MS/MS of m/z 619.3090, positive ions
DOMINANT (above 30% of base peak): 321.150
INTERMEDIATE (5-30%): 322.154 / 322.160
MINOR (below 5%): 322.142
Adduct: [2M+Na]+
Neutral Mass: 298.1605
Formula: C14H20F2N4O
Fragments: 321.150 C14H20F2N4NaO+
Instrument: Bruker timsTOF Pro 2
Collision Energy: 20 eV
Ccs: 244.2
